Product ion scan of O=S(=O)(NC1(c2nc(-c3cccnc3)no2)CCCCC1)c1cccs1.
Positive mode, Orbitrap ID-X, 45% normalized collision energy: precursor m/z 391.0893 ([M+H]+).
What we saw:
mz,intensity,formula
81.0698,9,C6H9+
96.0806,3,C6H10N+
98.0963,6,C6H12N+
105.0446,100,
120.0557,3,C6H6N3+
121.0396,6,
146.9568,33,C4H3O2S2+
148.0504,60,C7H6N3O+
163.9834,2,C4H6NO2S2+
175.9835,2,C5H6NO2S2+
180.0842,7,
228.1133,9,C13H14N3O+
229.1210,4,
244.0461,25,C10H14NO2S2+
391.0892,46,C17H19N4O3S2+
